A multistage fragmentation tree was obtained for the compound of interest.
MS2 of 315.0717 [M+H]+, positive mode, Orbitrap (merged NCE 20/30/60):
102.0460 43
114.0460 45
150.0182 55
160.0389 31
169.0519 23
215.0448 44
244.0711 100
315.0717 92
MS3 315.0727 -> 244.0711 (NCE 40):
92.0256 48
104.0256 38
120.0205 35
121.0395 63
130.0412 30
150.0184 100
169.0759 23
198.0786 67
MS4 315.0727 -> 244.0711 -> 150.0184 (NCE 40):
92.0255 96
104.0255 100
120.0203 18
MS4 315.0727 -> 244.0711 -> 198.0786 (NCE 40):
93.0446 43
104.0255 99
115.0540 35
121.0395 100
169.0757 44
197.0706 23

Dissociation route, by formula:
C14H11N4O5+ -(C2HNO2)-> C12H10N3O3+ -(NO2)-> C12H10N2O+
- Which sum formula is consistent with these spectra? C14H10N4O5
- Chemotaxonomic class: Azolidines / Imidazolidines
- Substance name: dantrolene
- Structure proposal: O=C1CN(N=Cc2ccc(-c3ccc([N+](=O)[O-])cc3)o2)C(=O)N1
